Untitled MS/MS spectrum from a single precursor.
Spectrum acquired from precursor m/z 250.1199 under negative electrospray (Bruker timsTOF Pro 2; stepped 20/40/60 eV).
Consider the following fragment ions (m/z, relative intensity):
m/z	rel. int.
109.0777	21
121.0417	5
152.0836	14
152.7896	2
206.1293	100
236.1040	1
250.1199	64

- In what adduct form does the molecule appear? [M-H]-
- List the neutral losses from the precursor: CO2 (carbon dioxide) to 206.1293
- What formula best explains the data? C12H17N3O3
- Annotation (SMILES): Cc1nn(C)c(C)c1C(=O)N1CCC(C(=O)O)C1
- Common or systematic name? 1-(1,3,5-trimethyl-1H-pyrazole-4-carbonyl)pyrrolidine-3-carboxylic acid
